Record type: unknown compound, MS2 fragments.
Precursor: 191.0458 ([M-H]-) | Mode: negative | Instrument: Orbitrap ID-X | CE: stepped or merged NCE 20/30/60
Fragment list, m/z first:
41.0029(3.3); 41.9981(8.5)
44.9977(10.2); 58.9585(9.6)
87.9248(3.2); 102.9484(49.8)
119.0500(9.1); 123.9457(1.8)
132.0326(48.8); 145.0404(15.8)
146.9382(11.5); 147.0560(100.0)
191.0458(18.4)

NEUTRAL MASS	192.0535
PRECURSOR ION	C9H7N2O3-
FRAGMENTS	147.0560 C8H7N2O-; 145.0404 C8H5N2O-; 132.0326 C7H4N2O-; 44.9977 CHO2-; 41.9981 CNO-
FORMULA	C9H8N2O3
SMILES	O=C(O)Cn1[nH]c2ccccc2c1=O
